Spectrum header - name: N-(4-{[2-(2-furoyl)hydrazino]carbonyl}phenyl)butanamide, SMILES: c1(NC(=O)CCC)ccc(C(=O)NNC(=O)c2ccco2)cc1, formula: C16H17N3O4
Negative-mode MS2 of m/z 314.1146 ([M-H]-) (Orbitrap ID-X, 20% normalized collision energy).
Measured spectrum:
<mz_array>151.014 162.092 246.087 314.114</mz_array>
<intensity_array>3 5 14 100</intensity_array>
